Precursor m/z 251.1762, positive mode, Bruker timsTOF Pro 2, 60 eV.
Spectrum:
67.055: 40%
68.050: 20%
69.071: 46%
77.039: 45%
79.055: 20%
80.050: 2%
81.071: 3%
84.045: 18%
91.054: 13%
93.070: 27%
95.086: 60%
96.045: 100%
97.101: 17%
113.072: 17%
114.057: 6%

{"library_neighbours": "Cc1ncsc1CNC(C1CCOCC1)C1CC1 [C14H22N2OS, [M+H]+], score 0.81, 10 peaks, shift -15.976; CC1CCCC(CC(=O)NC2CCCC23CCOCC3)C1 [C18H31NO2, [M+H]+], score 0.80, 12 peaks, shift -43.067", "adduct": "[M+H]+", "formula": "C14H22N2O2", "smiles": "Cc1conc1CNC(=O)CC1CCCCC1C"}
